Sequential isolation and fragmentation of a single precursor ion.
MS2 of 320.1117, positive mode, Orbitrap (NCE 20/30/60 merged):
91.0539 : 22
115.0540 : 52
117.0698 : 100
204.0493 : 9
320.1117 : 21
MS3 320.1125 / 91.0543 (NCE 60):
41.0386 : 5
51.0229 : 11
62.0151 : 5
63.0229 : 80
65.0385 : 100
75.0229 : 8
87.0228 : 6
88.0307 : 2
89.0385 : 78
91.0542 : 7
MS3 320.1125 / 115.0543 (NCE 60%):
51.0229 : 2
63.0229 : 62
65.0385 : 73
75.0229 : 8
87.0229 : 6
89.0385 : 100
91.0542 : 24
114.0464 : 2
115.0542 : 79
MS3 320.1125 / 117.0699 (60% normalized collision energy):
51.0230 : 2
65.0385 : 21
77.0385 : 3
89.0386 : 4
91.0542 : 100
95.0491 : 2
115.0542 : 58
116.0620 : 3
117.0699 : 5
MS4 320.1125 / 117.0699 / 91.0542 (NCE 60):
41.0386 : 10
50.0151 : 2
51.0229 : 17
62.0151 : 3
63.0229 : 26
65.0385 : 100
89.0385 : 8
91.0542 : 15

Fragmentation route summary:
C15H13F3N5+, minus C8H6F3N5 gives C7H7+
C15H13F3N5+, minus C6H6F3N5 gives C9H7+
C15H13F3N5+, minus C6H4F3N5 gives C9H9+, minus C2H2 gives C7H7+
ADDUCT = [M+H]+
FORMULA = C15H12F3N5
SMILES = c1nc2nc(C(F)(F)F)cc(NCC3Cc4ccccc43)n2n1
